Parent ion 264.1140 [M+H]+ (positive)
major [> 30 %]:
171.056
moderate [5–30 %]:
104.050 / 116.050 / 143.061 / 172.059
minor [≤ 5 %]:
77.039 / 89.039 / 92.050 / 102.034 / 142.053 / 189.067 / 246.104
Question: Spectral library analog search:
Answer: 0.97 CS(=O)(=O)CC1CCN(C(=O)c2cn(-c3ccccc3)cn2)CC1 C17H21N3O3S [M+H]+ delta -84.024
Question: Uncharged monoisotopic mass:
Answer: 263.1059
Question: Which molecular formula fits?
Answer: C16H13N3O
Question: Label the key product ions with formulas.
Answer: 171.056 C10H7N2O+, 143.061 C9H7N2+, 104.050 C7H6N+
Question: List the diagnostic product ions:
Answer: 77.039 = phenyl
Question: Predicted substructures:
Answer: amide; benzene ring; imidazole
Question: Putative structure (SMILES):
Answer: O=C(Nc1ccccc1)c1cn(-c2ccccc2)cn1
Question: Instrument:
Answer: Bruker timsTOF Pro 2
Question: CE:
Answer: 40 eV
